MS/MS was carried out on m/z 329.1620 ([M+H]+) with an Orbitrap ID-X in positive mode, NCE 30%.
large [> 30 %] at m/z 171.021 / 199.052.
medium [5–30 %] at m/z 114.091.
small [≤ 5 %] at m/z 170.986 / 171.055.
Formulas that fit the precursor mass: C14H29FO3S2 (+1.5 ppm), C16H25ClN2O3 (-2.0 ppm), C15H22F2N4S (+4.3 ppm); 20 CHNOPSFCl formulas within 5 ppm. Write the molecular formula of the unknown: C16H25ClN2O3. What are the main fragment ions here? 199.052 C10H12ClO2+, 171.021 C8H8ClO2+, 114.091 C6H12NO+. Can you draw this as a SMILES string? CCOc1c(Cl)cc(CNCCN2CCOCC2)cc1OC.
